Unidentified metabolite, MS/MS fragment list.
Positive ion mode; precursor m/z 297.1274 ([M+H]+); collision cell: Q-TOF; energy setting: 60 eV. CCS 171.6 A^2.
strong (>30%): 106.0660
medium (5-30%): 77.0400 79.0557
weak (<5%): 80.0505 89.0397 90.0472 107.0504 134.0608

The [M+H]+ assignment implies a neutral mass of 297.1274 - 1.0073 = 296.1201 Da.
Accurate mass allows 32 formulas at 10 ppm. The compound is C14H20N2O3S (+2.2 ppm, 6 rings plus double bonds).
Peak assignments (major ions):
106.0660 C7H8N+, loss of C7H13NO3S
79.0557 C6H7+, loss of C8H14N2O3S
77.0400 C6H5+, loss of C8H16N2O3S; phenyl
Verdict: CC1CCS(=O)(=O)CCN1Cc1ccc(C(N)=O)cc1 (formula C14H20N2O3S).
Isomers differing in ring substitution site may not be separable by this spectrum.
